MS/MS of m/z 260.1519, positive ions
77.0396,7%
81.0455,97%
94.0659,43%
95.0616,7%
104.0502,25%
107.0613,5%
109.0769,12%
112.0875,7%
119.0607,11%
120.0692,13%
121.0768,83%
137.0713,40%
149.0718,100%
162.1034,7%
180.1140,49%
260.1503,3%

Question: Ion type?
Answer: [M+NH4]+
Question: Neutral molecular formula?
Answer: C13H14N4O
Question: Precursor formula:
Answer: C13H18N5O+
Question: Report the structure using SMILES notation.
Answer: O=C(c1cnc[nH]1)N1CCCC1c1cccnc1
Question: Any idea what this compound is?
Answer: 3-[1-(1H-imidazole-5-carbonyl)pyrrolidin-2-yl]pyridine
Question: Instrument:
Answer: Bruker timsTOF Pro 2
Question: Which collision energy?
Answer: 40 eV
Question: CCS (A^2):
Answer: 225.9
